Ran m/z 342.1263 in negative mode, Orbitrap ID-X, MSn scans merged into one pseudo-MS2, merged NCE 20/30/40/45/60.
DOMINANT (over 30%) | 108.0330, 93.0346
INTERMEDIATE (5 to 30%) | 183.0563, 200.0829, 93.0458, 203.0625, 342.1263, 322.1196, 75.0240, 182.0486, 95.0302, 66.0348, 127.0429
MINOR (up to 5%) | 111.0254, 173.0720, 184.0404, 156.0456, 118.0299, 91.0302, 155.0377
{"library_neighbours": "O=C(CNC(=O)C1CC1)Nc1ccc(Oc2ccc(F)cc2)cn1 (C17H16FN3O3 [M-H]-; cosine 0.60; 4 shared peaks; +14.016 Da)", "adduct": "[M-H]-", "candidate_formulas": "C9H20F2N7O3P (+0.7 ppm), C18H18FN3O3 (+1.0 ppm), C14H17N9S (+2.4 ppm), C21H17N3O2 (+4.4 ppm); 30 CHNOPSFCl formulas within 5 ppm", "formula": "C18H18FN3O3", "fragments": "183.0563 C11H7N2O-; 108.0330 C5H4N2O-; 93.0346 C6H5O-", "smiles": "O=C(CC1CCCC(=O)N1)Nc1ccc(Oc2ccccc2F)nc1"}
